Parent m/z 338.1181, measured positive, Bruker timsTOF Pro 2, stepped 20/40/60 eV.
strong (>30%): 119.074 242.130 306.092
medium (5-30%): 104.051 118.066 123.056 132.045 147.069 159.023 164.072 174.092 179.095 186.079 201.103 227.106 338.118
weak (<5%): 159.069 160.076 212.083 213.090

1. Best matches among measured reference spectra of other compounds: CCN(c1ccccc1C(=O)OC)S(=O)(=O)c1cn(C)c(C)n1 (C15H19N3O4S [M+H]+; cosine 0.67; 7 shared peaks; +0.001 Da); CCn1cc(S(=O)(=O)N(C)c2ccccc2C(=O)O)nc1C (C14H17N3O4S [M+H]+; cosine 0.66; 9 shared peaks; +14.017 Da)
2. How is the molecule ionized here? [M+H]+
3. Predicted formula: C15H19N3O4S
4. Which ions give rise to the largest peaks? 306.092 C14H16N3O3S+; 179.095 C10H13NO2+; 164.072 C9H10NO2+; 147.069 C9H9NO+; 132.045 C8H6NO+; 119.074 C8H9N+; 118.066 C8H8N+; 104.051 C7H6N+
5. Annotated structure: CCc1cccc(C(=O)OC)c1NS(=O)(=O)c1cn(C)c(C)n1
